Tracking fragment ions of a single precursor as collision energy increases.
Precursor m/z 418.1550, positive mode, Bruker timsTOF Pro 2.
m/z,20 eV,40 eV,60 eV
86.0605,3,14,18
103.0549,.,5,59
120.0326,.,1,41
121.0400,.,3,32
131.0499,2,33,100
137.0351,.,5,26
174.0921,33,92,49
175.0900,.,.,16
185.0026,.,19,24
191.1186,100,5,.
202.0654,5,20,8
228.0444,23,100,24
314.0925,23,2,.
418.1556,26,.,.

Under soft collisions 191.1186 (C11H15N2O+) leads; under hard collisions 131.0499 (C9H7O+) leads.
ADDUCT	[M+H]+
FRAGMENTS	191.1186 C11H15N2O+, 185.0026 C6H5N2O3S+, 174.0921 C11H12NO+, 137.0351 C6H5N2O2+, 131.0499 C9H7O+, 121.0400 C6H5N2O+, 103.0549 C8H7+, 86.0605 C4H8NO+
FORMULA	C19H23N5O4S
SMILES	CN(C)S(=O)(=O)c1ccc(NC(=O)N2CCNC(=O)CC2c2ccccc2)nc1
